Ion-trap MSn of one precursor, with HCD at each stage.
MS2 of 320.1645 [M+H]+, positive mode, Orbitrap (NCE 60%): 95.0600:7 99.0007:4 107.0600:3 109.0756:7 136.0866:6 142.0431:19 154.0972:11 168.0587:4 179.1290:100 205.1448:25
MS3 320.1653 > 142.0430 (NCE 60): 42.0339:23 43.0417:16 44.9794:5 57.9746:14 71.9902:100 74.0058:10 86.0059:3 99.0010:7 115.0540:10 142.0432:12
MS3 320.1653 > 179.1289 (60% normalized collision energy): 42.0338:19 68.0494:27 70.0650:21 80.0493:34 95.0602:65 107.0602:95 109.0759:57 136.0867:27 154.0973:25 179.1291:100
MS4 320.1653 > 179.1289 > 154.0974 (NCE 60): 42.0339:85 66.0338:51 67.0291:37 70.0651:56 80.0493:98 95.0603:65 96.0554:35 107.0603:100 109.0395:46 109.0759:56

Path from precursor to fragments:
C14H22N7S+ -(C9H14N4)-> C5H8N3S+
C14H22N7S+ -(C5H7N3S)-> C9H15N4+
formula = C14H21N7S
smiles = Cc1cc(N(C)C)nc(N2CCN(c3nnc(C)s3)CC2)n1
name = N,N,6-Trimethyl-2-[4-(5-methyl-1,3,4-thiadiazol-2-yl)piperazin-1-yl]pyrimidin-4-amine
